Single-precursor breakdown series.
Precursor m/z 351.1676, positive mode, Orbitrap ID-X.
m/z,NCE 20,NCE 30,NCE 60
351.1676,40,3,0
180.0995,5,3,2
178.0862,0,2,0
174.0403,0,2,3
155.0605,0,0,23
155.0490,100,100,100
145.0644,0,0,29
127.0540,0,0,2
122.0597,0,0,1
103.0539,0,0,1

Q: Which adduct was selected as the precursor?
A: [M+H]+
Q: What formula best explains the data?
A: C19H21F3N2O
Q: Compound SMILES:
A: C1CC(CNC(=O)c2cccc3ccccc23)CCN1CC(F)(F)F
